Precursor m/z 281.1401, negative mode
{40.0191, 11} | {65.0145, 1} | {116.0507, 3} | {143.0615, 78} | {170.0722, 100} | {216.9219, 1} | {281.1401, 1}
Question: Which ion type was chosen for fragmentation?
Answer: [M-H]-
Question: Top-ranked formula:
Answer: C16H18N4O
Question: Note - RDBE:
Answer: 10
Question: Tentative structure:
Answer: CC1(NC(=O)Nc2cnc(-c3ccccc3)nc2)CCC1
Question: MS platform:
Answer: Orbitrap ID-X, MSn scans merged into one pseudo-MS2
Question: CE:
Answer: stepped or merged NCE 20/30/40/60
